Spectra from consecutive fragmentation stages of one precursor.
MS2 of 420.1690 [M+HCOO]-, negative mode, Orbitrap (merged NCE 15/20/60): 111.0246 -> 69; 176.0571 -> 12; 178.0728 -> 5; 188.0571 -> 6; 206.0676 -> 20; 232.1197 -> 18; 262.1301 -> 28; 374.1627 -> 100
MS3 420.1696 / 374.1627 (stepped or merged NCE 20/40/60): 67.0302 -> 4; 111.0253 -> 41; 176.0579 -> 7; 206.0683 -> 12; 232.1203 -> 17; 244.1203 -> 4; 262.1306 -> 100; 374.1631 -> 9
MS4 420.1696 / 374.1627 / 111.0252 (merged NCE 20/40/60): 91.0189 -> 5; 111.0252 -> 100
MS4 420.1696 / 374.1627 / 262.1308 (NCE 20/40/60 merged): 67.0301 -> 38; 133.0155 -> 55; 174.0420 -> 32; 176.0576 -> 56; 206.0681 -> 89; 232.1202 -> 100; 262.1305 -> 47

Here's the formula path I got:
C19H23FN5O5-, minus CH2O2 gives C18H21FN5O3-, minus C12H17N5O2 gives C6H4FO-
C19H23FN5O5-, minus CH2O2 gives C18H21FN5O3-, minus C6H5FO gives C12H16N5O2-
Q: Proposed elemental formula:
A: C18H22FN5O3
Q: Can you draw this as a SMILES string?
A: CC(C)(C)n1ncc2c(=O)[nH]c(NCC(O)COc3ccc(F)cc3)nc21
